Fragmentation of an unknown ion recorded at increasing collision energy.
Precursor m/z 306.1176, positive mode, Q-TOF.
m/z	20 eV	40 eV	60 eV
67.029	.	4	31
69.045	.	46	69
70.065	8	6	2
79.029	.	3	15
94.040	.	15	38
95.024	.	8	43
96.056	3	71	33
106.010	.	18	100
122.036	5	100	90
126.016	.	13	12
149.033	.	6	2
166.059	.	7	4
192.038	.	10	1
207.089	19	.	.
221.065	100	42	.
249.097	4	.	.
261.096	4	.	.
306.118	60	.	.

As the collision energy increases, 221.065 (C7H8F3N4O+) gives way to 106.010 (C3H2F2NO+) as the dominant ion.
Adduct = [M+H]+
Formula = C11H14F3N5O2
Smiles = O=C(Cn1cc(NC(=O)NCC(F)(F)F)cn1)NC1CC1
